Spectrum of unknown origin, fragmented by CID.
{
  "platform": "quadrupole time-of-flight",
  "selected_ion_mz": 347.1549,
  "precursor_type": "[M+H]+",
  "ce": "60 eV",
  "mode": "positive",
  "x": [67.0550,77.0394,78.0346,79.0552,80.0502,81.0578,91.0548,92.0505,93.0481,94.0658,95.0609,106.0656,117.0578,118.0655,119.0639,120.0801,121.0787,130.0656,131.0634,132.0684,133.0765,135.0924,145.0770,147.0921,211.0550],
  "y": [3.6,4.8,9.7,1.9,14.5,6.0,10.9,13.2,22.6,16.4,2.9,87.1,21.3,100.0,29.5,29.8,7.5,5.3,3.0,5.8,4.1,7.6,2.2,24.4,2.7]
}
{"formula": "C17H22N4O2S", "smiles": "Cn1nc2c(c1S(=O)(=O)N1CCC(c3ccccn3)C1)CCCC2"}
